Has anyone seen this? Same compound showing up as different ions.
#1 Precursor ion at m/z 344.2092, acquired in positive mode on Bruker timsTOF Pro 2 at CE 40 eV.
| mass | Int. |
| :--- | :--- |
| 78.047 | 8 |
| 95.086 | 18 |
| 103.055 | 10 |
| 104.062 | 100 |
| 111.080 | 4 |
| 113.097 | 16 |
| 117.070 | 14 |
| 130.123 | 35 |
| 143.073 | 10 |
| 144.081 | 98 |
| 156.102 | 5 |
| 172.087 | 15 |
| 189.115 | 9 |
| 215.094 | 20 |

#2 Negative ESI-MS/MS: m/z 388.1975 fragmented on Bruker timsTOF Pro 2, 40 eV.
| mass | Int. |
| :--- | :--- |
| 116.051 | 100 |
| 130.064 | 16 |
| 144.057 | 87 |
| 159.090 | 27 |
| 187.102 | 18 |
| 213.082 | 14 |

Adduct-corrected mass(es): 343.2019 from 344.2092 as [M+H]+; 343.1993 from 388.1975 as [M+HCOO]-.
- Determine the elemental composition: C18H25N5O2
- Write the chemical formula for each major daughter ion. from the [M+H]+ precursor, 215.094 C11H11N4O+, 130.123 C7H16NO+, 113.097 C7H13O+, 104.062 C8H8+, 95.086 C7H11+
- Molecular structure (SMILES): C1CCCOC1CCNC(=O)NC(C)c1ccc(-n2ccnn2)cc1
